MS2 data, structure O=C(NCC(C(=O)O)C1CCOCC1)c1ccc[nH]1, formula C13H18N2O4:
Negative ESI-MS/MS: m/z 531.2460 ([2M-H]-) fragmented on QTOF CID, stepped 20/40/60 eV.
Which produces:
#1 265.120 ... 1.00
#2 109.041 ... 0.16
#3 155.071 ... 0.11
#4 172.098 ... 0.03
